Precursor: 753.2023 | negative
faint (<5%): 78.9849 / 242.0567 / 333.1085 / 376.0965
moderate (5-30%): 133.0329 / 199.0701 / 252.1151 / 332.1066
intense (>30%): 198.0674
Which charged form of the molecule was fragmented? [2M-H]-. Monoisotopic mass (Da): 377.1045. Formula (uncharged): C17H19N3O5S. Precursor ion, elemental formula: C34H37N6O10S2-. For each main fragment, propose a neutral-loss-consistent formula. 252.1151 C15H14N3O-, 198.0674 C11H8N3O-, 133.0329 C5H9O2S-. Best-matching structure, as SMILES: CS(=O)(=O)C1(C(=O)NCc2cccc(-n3ccc(C(=O)O)n3)c2)CCC1. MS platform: Bruker timsTOF Pro 2. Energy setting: 60 eV. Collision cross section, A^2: 266.2.
